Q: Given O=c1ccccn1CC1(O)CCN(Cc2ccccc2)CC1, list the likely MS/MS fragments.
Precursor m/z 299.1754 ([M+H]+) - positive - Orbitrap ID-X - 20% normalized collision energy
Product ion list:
mass <- c(91.0545, 120.0810, 162.0917, 186.1283, 204.1389, 281.1657, 299.1762)
ab <- c(14, 13, 76, 42, 17, 93, 100)
